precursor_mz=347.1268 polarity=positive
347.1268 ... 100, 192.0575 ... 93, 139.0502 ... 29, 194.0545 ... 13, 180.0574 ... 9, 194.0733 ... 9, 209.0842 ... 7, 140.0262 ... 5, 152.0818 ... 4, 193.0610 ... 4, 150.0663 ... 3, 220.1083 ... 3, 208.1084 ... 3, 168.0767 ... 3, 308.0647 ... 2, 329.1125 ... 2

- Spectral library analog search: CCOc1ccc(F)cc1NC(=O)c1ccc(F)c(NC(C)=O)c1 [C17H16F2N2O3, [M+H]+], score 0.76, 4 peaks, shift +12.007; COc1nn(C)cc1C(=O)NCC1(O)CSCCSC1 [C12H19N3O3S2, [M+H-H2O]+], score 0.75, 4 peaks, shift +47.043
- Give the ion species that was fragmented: [M+H]+
- Anyone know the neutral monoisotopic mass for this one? 346.1197
- Candidate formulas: C12H24F2N2O3S2 (-0.3 ppm), C17H19ClN4O2 (-0.4 ppm), C23H19FS (+1.1 ppm), C15H20F6S (+1.5 ppm); 43 CHNOPSFCl formulas within 5 ppm
- Molecular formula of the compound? C17H19ClN4O2
- Exercise: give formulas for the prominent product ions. 209.0842 C11H14ClN2+; 194.0733 C11H13ClN+; 192.0575 C11H11ClN+; 180.0574 C10H11ClN+; 139.0502 C6H7N2O2+
- Predicted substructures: amide, methoxy, aniline nitrogen, benzene ring, pyrrolidine, pyrimidine, aryl chloride
- Inferred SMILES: N1(c2ccc(Cl)cc2)CCC(CNC(=O)c2ccnc(OC)n2)C1
- Instrument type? Orbitrap ID-X
- Collision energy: 20% (normalized)
